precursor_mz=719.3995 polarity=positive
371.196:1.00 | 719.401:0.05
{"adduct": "[2M+Na]+", "formula": "C19H28N2O4", "instrument": "Bruker timsTOF Pro 2", "collision_energy": "stepped 20/40/60 eV", "ccs": "258.9"}
